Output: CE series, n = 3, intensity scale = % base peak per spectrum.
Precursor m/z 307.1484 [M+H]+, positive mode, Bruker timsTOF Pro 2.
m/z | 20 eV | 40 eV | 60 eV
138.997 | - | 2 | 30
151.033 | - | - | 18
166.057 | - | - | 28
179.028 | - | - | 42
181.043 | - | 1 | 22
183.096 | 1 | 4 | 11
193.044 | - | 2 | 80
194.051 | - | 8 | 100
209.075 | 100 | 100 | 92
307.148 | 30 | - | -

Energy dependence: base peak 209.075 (C10H13N2OS+) at low CE -> 194.051 (C9H10N2OS+) at high CE.
Question: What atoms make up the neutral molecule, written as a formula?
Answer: C16H22N2O2S
Question: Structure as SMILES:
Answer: C=CC1OCCC1C(=O)Nc1nc2c(s1)CCCC2(C)C
